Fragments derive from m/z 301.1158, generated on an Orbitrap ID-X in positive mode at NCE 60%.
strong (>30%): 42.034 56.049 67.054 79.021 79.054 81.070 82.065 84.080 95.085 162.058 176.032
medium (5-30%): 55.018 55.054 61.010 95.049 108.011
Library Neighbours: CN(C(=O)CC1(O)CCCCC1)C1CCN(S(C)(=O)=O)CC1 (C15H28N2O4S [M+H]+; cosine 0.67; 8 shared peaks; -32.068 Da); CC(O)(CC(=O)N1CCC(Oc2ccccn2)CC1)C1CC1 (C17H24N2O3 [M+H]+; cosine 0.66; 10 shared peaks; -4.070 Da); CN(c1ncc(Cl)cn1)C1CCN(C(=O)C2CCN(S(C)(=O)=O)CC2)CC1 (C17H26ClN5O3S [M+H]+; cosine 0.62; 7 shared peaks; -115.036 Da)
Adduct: [M+H-H2O]+
Formula: C14H17F3N2O3
Fragments: 84.080 C5H10N+, 82.065 C5H8N+, 79.054 C6H7+, 67.054 C5H7+, 56.049 C3H6N+
Smiles: CC1(O)CCN(C(=O)Nc2ccc(OC(F)(F)F)cc2)CC1
